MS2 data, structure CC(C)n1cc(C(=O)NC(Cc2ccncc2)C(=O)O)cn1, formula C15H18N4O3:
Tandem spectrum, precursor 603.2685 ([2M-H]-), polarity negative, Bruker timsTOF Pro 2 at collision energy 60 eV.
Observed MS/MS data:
ions <- data.frame(mz_values = c(92.0492, 104.0496, 148.0397, 152.0830, 301.1322),
  intensity_values = c(35, 66, 100, 24, 18))
CCS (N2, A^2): 238.3
